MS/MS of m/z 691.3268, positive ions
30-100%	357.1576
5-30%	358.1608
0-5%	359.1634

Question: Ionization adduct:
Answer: [2M+Na]+
Question: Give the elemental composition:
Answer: C21H22N2O2
Question: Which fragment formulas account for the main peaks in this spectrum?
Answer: 357.1576 C21H22N2NaO2+
Question: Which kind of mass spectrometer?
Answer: Bruker timsTOF Pro 2
Question: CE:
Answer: 20 eV
Question: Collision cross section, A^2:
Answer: 263.6
